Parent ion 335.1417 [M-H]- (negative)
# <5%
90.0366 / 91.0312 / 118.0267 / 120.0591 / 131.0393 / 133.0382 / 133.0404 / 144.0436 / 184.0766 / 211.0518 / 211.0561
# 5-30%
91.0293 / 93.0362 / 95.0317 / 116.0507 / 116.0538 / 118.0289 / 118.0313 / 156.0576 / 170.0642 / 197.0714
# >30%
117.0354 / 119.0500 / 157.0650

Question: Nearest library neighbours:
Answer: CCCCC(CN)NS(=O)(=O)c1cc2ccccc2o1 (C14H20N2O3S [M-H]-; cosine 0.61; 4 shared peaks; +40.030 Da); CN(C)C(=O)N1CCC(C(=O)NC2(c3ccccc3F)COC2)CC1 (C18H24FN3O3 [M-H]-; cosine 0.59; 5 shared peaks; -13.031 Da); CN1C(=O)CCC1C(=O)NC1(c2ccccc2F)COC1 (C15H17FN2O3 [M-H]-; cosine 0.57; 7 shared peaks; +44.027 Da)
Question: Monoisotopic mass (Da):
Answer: 336.1485
Question: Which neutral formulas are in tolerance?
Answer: C19H25ClO3 (-0.7 ppm), C17H21FN2O4 (+1.3 ppm), C10H18F6N6 (-2.2 ppm), C20H20F4 (-3.4 ppm), C17H24N2O3S (-5.3 ppm); 51 CHNOPSFCl formulas within 10 ppm
Question: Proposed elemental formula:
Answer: C17H21FN2O4
Question: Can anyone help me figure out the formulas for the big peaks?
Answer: 119.0500 C8H7O-, 118.0289 C7H4NO-, 116.0507 C8H6N-, 95.0317 C6H4F-, 91.0293 C5H3N2-
Question: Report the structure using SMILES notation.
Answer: COCCN1CC(C(=O)NC2(c3ccccc3F)COC2)CC1=O
Question: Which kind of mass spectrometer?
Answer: Bruker timsTOF Pro 2
Question: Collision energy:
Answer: 60 eV
Question: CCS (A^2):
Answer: 180.1
